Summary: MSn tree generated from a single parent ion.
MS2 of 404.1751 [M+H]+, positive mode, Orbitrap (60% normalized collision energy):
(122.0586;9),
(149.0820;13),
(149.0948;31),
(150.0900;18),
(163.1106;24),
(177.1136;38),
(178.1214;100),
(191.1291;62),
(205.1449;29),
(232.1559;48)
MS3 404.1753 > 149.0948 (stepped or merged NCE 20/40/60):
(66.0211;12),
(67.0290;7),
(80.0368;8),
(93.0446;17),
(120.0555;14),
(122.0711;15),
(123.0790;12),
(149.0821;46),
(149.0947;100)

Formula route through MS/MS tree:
C19H26N5O3S+ -(C11H15N2O3S)-> C8H11N3+
{"formula": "C19H25N5O3S", "smiles": "CCC1CN2C=NC(N3CCN(S(=O)(=O)c4cccc(OC)c4)CC3)=CC2=N1", "name": "1-{2-ETHYL-2H,3H-IMIDAZO[1,2-C]PYRIMIDIN-7-YL}-4-(3-METHOXYBENZENESULFONYL)PIPERAZINE"}
